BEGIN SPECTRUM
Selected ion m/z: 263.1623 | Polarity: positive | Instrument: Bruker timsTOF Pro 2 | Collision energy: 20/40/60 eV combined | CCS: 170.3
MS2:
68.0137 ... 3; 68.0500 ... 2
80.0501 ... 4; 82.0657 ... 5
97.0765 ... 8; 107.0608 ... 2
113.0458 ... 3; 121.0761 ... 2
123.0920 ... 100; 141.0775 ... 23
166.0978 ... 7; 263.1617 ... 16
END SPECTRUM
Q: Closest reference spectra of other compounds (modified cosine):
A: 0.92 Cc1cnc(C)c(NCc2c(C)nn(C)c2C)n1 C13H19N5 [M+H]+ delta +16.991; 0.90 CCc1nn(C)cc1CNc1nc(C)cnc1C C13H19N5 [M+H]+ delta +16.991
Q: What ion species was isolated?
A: [M+H]+
Q: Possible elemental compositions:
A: C9H19FN6O2 (-1.3 ppm), C12H18N6O (+3.1 ppm), C11H23ClN4O (-3.9 ppm), C12H26N2S2 (+4.9 ppm), C7H18F4N6 (+8.1 ppm); 12 CHNOPSFCl formulas within 10 ppm
Q: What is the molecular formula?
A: C12H18N6O
Q: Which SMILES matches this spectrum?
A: CCn1nncc1C(=O)NC(C)c1cn(C)nc1C
